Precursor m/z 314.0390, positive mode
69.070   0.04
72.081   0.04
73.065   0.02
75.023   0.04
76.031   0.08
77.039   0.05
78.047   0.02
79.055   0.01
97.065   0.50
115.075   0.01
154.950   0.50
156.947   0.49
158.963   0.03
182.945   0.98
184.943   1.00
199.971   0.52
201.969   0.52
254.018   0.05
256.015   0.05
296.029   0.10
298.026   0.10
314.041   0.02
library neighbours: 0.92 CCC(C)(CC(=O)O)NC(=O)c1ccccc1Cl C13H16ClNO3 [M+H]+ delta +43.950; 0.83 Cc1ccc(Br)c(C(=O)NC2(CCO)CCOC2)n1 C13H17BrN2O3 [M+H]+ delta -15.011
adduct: [M+H]+
formula: C13H16BrNO3
fragments: 199.971 C7H7BrNO+, 182.945 C7H4BrO+, 154.950 C6H4Br+
diagnostic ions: 77.039 = phenyl
smiles: CCC(C)(CC(=O)O)NC(=O)c1ccccc1Br
name: 3-[(2-bromophenyl)formamido]-3-methylpentanoic acid
instrument: Bruker timsTOF Pro 2
collision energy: 20/40/60 eV combined
ccs: 156.7
